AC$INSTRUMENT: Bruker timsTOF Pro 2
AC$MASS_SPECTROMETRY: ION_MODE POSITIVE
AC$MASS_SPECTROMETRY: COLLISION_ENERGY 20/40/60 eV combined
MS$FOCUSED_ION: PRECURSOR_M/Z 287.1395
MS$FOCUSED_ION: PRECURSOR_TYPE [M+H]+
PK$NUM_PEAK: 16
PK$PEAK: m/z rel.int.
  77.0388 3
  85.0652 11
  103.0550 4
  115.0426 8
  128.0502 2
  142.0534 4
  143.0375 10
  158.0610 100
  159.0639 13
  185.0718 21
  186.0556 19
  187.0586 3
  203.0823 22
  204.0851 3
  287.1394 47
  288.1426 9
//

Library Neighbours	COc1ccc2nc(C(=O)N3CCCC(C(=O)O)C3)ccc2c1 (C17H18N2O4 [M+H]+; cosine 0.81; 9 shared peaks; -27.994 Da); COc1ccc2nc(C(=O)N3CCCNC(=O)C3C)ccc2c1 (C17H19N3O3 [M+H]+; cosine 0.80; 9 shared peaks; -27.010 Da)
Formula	C16H18N2O3
Smiles	COc1ccc2nc(C(=O)NC3(C)CCOC3)ccc2c1
